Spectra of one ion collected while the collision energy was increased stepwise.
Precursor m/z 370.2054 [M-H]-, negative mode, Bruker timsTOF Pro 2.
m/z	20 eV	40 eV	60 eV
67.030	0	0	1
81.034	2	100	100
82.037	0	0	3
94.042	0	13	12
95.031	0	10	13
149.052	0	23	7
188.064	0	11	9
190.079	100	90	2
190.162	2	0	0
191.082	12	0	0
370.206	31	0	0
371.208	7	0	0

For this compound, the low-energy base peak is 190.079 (C10H9FN3-) and the high-energy base peak is 81.034 (C5H5O-).
FORMULA: C20H26FN5O
SMILES: C=C(C)CN1CCC(NC(=O)Nc2ccnn2Cc2ccc(F)cc2)CC1
